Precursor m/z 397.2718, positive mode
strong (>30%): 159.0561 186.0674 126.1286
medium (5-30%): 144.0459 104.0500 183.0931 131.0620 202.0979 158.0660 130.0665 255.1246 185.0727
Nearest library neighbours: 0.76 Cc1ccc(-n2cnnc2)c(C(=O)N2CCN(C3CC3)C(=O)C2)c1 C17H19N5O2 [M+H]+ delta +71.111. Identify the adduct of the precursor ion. [M+H]+. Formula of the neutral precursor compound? C22H32N6O. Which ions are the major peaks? 186.0674 C10H8N3O+; 183.0931 C12H11N2+; 144.0459 C9H6NO+; 126.1286 C8H16N+; 104.0500 C7H6N+. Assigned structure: Cc1ccc(-n2cnnc2)c(C(=O)N2CCN(CCN3C(C)CCC3C)CC2)c1. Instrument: Bruker timsTOF Pro 2. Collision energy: 60 eV. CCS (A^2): 190.2.
